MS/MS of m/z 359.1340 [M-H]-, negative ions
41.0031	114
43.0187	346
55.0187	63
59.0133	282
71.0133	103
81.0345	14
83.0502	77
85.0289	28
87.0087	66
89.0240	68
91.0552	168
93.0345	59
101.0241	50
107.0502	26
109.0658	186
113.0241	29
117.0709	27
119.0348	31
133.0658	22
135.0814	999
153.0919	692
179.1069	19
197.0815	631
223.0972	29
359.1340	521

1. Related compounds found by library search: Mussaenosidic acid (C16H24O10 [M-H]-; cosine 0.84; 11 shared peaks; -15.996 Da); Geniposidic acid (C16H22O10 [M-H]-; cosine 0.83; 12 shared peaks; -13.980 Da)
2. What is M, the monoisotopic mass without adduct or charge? 360.1420
3. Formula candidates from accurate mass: C18H21FN4OS (-2.0 ppm), C16H24O9 (-2.1 ppm), C11H21N8O4P (-2.9 ppm); 42 CHNOPSFCl formulas within 5 ppm
4. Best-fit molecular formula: C16H24O9
5. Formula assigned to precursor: C16H23O9-
6. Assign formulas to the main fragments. 197.0815 C10H13O4-; 153.0919 C9H13O2-; 135.0814 C9H11O-; 59.0133 C2H3O2-; 43.0187 C2H3O-
7. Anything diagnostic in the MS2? 59.0133 = acetate or sugar cross-ring ion
8. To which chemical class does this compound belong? Terpene glycosides
9. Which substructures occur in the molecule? carboxylic acid; alcohol; glycoside
10. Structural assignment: CC1CCC2C(C(=O)O)=COC(OC3OC(CO)C(O)C(O)C3O)C12
11. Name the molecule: 8-Epideoxyloganic acid
12. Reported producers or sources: Argylia radiata, Nepeta cataria, Pedicularis verticillata and 5 more
13. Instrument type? Orbitrap ID-X, MSn scans merged into one pseudo-MS2
14. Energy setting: merged NCE 20/30/40/60
